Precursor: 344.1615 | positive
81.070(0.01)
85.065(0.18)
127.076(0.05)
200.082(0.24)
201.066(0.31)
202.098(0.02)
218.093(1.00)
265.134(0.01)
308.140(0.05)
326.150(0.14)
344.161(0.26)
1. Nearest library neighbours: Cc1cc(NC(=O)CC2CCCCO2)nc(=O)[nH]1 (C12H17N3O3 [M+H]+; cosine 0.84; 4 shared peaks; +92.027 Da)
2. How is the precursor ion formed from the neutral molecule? [M+H]+
3. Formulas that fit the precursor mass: C18H21N3O4 (+3.0 ppm), C16H18FN7O (-4.3 ppm), C14H25F3NO3P (+5.3 ppm), C12H30N3O2PS2 (+7.3 ppm); 50 CHNOPSFCl formulas within 10 ppm
4. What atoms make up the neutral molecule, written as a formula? C18H21N3O4
5. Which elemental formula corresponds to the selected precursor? C18H22N3O4+
6. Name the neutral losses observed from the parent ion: H2O (water) to 326.150, H4O2 (two waters) to 308.140
7. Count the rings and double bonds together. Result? 10
8. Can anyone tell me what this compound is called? 1-(3-{[2-(oxan-2-yl)acetamido]methyl}phenyl)-1H-pyrazole-3-carboxylic acid
9. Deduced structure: O=C(CC1CCCCO1)NCc1cccc(-n2ccc(C(=O)O)n2)c1
10. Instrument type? Bruker timsTOF Pro 2
11. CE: 20 eV
12. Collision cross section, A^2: 177.8
